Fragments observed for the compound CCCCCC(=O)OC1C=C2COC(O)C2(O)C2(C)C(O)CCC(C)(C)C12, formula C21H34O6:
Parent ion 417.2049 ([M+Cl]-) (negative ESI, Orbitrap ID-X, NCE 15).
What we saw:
115.076[51] [C6H11O2-]
237.149[2] [C14H21O3-]
265.143[6] [C15H21O4-]
349.199[25] [C20H29O5-]
381.226[27] [C21H33O6-]
417.203[100]
